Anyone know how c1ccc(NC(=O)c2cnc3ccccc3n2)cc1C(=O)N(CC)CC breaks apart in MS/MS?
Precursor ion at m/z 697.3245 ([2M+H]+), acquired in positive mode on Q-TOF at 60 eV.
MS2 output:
strong (>30%): 349.1663 276.0772 129.0451
medium (5-30%): 331.1557 157.0401
CCS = 258.8
